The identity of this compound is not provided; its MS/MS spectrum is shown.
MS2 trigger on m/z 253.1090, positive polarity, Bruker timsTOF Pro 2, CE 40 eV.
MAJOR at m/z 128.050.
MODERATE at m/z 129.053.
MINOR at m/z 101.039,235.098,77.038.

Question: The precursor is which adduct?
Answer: [M+H]+
Question: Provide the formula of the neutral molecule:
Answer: C14H12N4O
Question: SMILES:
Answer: Cn1ccc(NC(=O)c2ccc3ccccc3n2)n1
Question: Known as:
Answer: N-(1-methyl-1H-pyrazol-3-yl)quinoline-2-carboxamide
